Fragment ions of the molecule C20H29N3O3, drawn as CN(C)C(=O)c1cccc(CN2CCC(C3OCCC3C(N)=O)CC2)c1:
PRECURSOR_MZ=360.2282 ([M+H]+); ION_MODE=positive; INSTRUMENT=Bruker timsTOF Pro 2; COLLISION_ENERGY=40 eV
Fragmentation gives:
91.0548	12	C7H7+
119.0496	100	C8H7O+
152.1075	5	C9H14NO+
162.0917	21	C10H12NO+
180.1023	7	C10H14NO2+
197.1288	4	C10H17N2O2+
315.1707	4	C18H23N2O3+
360.2291	7	C20H30N3O3+
